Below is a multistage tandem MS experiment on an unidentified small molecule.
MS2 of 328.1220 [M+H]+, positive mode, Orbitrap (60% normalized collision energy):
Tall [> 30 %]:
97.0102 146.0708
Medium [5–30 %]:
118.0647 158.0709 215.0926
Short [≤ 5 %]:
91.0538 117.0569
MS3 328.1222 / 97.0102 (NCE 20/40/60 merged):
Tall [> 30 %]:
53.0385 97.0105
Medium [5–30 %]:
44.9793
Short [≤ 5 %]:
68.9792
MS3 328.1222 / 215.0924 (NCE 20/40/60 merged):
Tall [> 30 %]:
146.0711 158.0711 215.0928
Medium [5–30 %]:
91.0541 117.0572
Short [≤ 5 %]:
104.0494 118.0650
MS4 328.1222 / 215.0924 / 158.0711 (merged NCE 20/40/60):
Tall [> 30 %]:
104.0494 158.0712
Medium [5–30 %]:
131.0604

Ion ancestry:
C16H18N5OS+, minus C11H13N5O gives C5H5S+
C16H18N5OS+, minus C5H7NS gives C11H11N4O+, minus C2H3NO gives C9H8N3+
Formula: C16H17N5OS
Name: 3-{2-[4-(pyridin-4-yl)-1H-pyrazol-1-yl]ethyl}-1-[(thiophen-2-yl)methyl]urea
Smiles: O=C(NCCn1cc(-c2ccncc2)cn1)NCc1cccs1
